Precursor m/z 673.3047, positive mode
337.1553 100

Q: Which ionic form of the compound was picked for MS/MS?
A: [2M+H]+
Q: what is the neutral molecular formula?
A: C20H20N2O3
Q: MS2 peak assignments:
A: 337.1553 C20H21N2O3+
Q: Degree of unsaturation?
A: 12
Q: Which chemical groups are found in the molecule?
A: amide, benzene ring, pyridine, furan
Q: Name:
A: N-cyclopropyl-N-[(5-methylfuran-2-yl)methyl]-2-(4-oxo-1,4-dihydroquinolin-1-yl)acetamide
Q: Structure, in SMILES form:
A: Cc1ccc(CN(C(=O)Cn2ccc(=O)c3ccccc32)C2CC2)o1
Q: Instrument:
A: Bruker timsTOF Pro 2
Q: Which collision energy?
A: 40 eV
Q: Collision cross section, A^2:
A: 279.4
